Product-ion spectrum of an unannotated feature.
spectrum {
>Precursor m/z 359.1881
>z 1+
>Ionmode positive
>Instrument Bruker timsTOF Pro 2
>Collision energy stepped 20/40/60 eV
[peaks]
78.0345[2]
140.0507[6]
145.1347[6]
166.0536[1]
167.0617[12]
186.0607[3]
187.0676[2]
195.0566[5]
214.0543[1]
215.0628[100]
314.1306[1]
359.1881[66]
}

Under [M+H]+, neutral M equals 359.1881 - 1.0073 = 358.1808 Da.
At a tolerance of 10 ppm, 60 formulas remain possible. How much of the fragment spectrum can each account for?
C19H23FN4O2 +0.9 ppm, 99%
C9H21F3N10O2 +2.0 ppm, 97%
C22H22N4O +4.1 ppm, 96%
C14H26N6O3S +5.9 ppm, 84%
C19H23FN4O2 and C9H21F3N10O2 tie on the fragments. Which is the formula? C19H23FN4O2 (+0.9 ppm, RDBE 10).
Product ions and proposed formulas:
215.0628 C12H8FN2O+, loss of C7H16N2O
145.1347 C7H17N2O+, loss of C12H7FN2O
Cleaved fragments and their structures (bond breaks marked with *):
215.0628 *C(=O)c1cccnc1Nc1ccccc1F
145.1347 *N1CCOC(CN(C)C)C1
This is 3-{2-[(dimethylamino)methyl]morpholine-4-carbonyl}-N-(2-fluorophenyl)pyridin-2-amine (C19H23FN4O2): CN(C)CC1CN(C(=O)c2cccnc2Nc2ccccc2F)CCO1
